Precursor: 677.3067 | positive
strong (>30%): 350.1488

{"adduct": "[2M+Na]+", "neutral_mass": "327.1583", "formula": "C18H21N3O3", "instrument": "Bruker timsTOF Pro 2", "collision_energy": "20/40/60 eV combined", "ccs": "267.3"}
